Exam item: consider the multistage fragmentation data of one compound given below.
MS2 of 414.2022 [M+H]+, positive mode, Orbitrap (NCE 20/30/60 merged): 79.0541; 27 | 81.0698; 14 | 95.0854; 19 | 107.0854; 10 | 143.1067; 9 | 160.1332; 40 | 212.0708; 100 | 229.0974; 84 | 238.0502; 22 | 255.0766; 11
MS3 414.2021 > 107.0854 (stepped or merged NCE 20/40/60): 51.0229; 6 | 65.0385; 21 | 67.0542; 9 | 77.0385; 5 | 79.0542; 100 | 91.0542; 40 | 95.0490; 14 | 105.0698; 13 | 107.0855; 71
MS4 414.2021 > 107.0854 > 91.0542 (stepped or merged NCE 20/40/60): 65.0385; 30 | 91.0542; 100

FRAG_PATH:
C22H28N3O5+ -(C14H17N3O5)-> C8H11+ -(CH4)-> C7H7+
1. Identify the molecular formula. C22H27N3O5
2. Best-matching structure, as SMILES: NC(=O)c1ccccc1Oc1ccc(NC(=O)NC(CCO)C2CCOCC2)cc1
